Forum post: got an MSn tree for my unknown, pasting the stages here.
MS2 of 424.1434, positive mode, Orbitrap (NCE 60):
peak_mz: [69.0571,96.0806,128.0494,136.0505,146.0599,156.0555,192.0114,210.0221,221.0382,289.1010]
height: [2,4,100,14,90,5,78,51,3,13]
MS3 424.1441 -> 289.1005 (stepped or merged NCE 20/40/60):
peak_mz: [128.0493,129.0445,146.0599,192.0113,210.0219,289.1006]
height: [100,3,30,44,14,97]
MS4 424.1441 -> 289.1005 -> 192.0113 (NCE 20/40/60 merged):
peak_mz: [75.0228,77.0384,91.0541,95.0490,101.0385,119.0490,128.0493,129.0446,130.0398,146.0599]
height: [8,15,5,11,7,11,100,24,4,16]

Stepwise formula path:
C21H22N5O3S+ -(C6H5N3O)-> C15H17N2O2S+ -(C6H11N)-> C9H6NO2S+
Adduct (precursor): [M+H]+. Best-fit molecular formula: C21H21N5O3S. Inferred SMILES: O=S(=O)(c1cccc2cccnc12)N1CCC(COc2ccc3nccn3n2)CC1. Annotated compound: 8-{[4-({imidazo[1,2-b]pyridazin-6-yloxy}methyl)piperidin-1-yl]sulfonyl}quinoline.
